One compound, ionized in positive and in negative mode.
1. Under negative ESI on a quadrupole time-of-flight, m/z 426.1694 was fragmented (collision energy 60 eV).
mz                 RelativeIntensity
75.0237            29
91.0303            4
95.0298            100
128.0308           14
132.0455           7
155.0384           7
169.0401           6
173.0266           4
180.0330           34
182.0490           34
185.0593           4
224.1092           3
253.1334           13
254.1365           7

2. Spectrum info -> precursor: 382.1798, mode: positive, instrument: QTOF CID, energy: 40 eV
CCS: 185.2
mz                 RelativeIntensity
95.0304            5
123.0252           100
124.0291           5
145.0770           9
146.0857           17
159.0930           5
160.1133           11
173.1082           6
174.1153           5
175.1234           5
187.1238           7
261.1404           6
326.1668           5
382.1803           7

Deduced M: 381.1712 from 426.1694 as [M+HCOO]-, 381.1725 from 382.1798 as [M+H]+.
{"formula": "C19H20FN7O", "fragments": "from the [M+HCOO]- precursor, 132.0455 C8H6NO-; 95.0298 C6H4F-; 75.0237 C6H3-", "smiles": "O=C(NCC12CCCC1CN(c1ccc3nnnn3n1)C2)c1ccccc1F"}
